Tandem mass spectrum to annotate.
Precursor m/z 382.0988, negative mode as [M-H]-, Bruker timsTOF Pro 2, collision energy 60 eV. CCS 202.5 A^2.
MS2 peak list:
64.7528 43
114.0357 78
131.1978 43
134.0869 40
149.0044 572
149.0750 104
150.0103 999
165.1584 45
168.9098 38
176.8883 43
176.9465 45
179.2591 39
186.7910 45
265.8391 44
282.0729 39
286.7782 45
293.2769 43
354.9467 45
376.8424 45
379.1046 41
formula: C20H18ClN3O3
smiles: CC(NC(=O)c1cc2cc(Cl)ccc2[nH]1)c1cccc(N2CCOC2=O)c1
